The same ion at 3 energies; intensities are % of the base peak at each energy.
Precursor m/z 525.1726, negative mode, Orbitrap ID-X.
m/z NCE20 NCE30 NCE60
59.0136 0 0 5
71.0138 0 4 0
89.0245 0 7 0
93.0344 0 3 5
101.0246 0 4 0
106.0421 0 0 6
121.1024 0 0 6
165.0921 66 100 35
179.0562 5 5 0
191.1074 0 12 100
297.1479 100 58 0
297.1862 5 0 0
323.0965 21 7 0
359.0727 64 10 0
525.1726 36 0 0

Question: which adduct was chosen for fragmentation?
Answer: [M+Cl]-
Question: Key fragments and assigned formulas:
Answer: 323.0965 C12H19O10-; 191.1074 C12H15O2-; 165.0921 C10H13O2-
Question: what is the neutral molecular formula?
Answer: C22H34O12
Question: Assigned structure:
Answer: CC1=C(C(=O)OC2OC(COC3OC(CO)C(O)C(O)C3O)C(O)C(O)C2O)C(C)(C)CC=C1
Question: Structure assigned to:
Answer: jasminoside R
Question: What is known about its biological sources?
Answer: Gardenia jasminoides
